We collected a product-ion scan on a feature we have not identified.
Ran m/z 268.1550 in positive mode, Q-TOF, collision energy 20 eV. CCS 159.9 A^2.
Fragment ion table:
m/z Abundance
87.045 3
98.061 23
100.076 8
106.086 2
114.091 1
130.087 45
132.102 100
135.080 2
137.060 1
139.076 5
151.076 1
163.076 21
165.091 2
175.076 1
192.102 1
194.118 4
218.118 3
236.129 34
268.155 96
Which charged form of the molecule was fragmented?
[M+H]+
What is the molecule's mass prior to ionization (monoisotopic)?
267.1471
Fragment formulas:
236.129 C13H18NO3+; 194.118 C11H16NO2+; 163.076 C10H11O2+; 139.076 C8H11O2+; 132.102 C6H14NO2+; 130.087 C6H12NO2+; 100.076 C5H10NO+; 98.061 C5H8NO+
State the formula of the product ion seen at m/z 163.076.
C10H11O2+
Proposed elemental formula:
C14H21NO4
Candidate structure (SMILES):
COCC(O)CN1CCOc2cc(OC)ccc2C1
Name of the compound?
(2S)-1-methoxy-3-(8-methoxy-2,3,4,5-tetrahydro-1,4-benzoxazepin-4-yl)propan-2-ol
